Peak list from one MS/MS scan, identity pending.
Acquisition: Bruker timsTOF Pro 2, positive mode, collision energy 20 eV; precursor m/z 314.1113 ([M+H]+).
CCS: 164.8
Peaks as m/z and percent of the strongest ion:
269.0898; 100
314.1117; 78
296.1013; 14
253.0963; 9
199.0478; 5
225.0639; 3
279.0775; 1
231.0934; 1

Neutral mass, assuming [M+H]+: 314.1113 - 1.0073 = 313.1040 Da.
46 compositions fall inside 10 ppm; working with C14H14F3N3O2 (+0.7 ppm; RDBE 8).
The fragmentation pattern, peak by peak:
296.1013 C14H13F3N3O+, loss of water (H2O)
269.0898 C13H12F3N2O+, loss of formamide (or NH3 + CO) (CH3NO)
253.0963 C13H12F3N2+, loss of CH3NO2
199.0478 C9H6F3N2+, loss of C5H9NO2
Record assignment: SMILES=N#Cc1cc(N2CCCC(O)(C(N)=O)C2)ccc1C(F)(F)F; formula=C14H14F3N3O2
